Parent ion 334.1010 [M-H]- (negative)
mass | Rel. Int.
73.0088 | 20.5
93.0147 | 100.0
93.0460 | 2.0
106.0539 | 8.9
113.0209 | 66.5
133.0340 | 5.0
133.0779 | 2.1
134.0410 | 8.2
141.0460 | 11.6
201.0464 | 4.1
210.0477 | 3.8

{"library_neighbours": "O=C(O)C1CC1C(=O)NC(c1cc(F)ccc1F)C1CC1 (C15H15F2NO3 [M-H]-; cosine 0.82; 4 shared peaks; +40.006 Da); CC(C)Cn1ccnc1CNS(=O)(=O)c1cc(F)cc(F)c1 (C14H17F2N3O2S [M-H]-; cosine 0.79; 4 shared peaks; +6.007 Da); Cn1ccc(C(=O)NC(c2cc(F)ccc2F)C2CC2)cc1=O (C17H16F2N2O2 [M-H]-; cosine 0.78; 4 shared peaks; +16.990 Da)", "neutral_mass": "335.1081", "formula": "C16H15F2N3O3", "fragments": "113.0209 C6H3F2-, 93.0147 C6H2F-, 73.0088 C6H-", "groups": "carboxylic acid; amide; benzene ring; piperidine; pyrazole; aryl fluoride", "smiles": "O=C(O)c1cn[nH]c1C1CCCCN1C(=O)c1cccc(F)c1F", "instrument": "Bruker timsTOF Pro 2", "collision_energy": "60 eV", "ccs": "169.2"}
